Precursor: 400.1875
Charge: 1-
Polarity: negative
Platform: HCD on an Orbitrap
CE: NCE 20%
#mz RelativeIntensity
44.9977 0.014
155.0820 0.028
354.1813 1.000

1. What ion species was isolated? [M+HCOO]-
2. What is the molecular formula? C20H25N3O3
3. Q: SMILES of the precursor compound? CC1(C(=O)NC2CC(=O)N(C3CC3c3ccccc3)C2)CCC(=O)NC1
